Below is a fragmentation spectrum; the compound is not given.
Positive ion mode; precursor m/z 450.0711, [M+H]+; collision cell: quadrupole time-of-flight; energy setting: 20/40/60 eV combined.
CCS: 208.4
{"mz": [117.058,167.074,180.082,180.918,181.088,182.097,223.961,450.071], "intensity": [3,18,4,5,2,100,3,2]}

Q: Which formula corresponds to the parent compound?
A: C20H20ClN3O3S2
Q: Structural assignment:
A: CN(CC(=O)N1CC=C(c2c[nH]c3ccccc23)CC1)S(=O)(=O)c1ccc(Cl)s1
